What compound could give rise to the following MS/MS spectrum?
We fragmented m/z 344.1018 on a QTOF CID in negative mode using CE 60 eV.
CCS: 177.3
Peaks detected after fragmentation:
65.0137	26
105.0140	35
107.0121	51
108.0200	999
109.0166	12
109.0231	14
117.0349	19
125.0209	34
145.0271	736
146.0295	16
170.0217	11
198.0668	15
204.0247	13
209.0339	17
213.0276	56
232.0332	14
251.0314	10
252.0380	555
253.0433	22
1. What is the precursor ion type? [M-H]-
2. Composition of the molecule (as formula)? C18H14F3N3O
3. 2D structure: O=C(Nc1ccnn1Cc1ccccc1)c1cccc(C(F)(F)F)c1
